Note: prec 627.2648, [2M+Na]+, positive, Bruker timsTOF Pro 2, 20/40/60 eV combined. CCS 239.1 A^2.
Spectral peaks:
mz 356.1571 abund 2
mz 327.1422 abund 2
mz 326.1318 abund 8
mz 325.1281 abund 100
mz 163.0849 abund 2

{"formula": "C15H18N4O3", "smiles": "Cc1cc(C)n(CCOC(=O)c2ccc(NC(N)=O)cc2)n1"}
